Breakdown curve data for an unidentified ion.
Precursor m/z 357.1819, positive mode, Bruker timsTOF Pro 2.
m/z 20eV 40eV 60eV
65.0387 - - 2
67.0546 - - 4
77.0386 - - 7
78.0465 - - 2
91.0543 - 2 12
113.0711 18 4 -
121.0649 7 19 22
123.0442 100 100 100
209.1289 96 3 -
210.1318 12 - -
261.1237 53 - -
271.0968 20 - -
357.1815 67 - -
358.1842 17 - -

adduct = [M+H]+
formula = C20H24N2O4
smiles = COc1cccc(CC(=O)N2CCN(C(=O)c3oc(C)cc3C)CC2)c1
